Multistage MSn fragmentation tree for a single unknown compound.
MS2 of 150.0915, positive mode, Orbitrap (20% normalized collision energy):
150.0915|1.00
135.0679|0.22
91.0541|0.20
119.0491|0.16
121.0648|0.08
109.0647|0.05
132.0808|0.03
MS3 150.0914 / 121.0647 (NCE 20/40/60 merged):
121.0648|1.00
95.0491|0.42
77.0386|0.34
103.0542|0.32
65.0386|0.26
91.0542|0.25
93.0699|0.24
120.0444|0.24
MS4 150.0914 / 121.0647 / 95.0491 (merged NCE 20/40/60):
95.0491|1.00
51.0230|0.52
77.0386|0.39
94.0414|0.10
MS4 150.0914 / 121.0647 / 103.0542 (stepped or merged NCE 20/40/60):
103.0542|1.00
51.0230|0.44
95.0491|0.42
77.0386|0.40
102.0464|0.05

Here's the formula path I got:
C9H12NO+, minus CH3N gives C8H9O+, minus C2H2 gives C6H7O+
C9H12NO+, minus CH3N gives C8H9O+, minus H2O gives C8H7+
Q: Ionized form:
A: [M+H-H2O]+
Q: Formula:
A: C9H13NO2
Q: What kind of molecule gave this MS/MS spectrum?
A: Phenols / 1-hydroxy-2-unsubstituted benzenoids
Q: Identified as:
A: (-)-Synephrine
Q: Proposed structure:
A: CNCC(O)c1ccc(O)cc1
